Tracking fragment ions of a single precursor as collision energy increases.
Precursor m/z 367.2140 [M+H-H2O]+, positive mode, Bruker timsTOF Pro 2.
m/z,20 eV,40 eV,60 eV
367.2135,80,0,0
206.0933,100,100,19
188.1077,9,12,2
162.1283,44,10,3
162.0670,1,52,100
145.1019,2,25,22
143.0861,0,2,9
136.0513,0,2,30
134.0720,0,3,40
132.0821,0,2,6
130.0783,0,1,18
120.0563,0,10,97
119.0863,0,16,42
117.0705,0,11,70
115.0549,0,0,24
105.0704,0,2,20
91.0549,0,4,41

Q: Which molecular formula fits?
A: C21H28N4O3
Q: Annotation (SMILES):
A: COc1ccc(OC)c(C2CC2C(=O)Nc2cnn(C3CCN(C)CC3)c2)c1
Q: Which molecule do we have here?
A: 2-(2,5-dimethoxyphenyl)-N-[1-(1-methylpiperidin-4-yl)-1H-pyrazol-4-yl]cyclopropane-1-carboxamide
